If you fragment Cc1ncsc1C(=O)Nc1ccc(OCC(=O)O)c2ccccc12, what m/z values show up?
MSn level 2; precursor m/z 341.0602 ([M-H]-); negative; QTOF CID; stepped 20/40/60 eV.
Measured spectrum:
282.0473 : 100, 283.0542 : 64, 184.0408 : 49, 297.0704 : 12, 128.0505 : 10, 198.0561 : 9, 238.0332 : 6, 70.9962 : 6, 98.0070 : 5, 281.0390 : 3, 156.0456 : 3, 341.0600 : 2
